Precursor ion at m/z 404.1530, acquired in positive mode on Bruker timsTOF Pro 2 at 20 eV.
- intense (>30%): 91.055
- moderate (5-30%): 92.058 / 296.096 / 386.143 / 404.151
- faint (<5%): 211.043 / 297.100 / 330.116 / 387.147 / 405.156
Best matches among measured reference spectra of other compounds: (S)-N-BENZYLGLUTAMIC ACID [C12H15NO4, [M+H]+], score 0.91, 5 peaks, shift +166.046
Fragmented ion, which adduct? [M+H]+
Neutral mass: 403.1453
Formula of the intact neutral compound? C21H25NO5S
Annotated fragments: 386.143 C21H24NO4S+; 296.096 C14H18NO4S+; 211.043 C10H11O3S+; 91.055 C7H7+
Q: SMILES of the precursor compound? CC(CN(Cc1ccccc1)C(=O)c1ccc(S(=O)(=O)C(C)C)cc1)C(=O)O
